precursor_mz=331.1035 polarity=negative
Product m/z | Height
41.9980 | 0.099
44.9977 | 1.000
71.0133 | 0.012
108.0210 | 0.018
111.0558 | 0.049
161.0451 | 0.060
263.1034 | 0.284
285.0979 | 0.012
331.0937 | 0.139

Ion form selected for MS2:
[M+HCOO]-
What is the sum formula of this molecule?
C13H18O7
What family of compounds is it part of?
Organooxygen compounds
Molecular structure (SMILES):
COc1ccc(OC2OC(CO)C(O)C(O)C2O)cc1
Q: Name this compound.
Methylarbutin
List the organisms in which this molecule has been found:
Arctostaphylos uva-ursi
Instrument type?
Orbitrap ID-X
Which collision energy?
stepped or merged NCE 15/20/60
